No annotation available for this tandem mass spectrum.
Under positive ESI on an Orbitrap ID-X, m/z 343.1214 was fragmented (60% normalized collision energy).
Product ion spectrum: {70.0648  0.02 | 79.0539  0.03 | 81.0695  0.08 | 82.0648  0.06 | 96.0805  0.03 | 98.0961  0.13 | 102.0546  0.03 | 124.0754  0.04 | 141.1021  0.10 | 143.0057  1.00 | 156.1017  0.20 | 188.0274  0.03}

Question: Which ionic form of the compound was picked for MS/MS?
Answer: [M+H]+
Question: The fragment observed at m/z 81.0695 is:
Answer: C6H9+
Question: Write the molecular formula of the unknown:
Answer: C16H20ClFN2O3
Question: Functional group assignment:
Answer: amide, methoxy, carbamate, benzene ring, piperidine, aryl fluoride, aryl chloride
Question: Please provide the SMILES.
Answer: COC(=O)N1CCC(CNC(=O)Cc2c(F)cccc2Cl)CC1
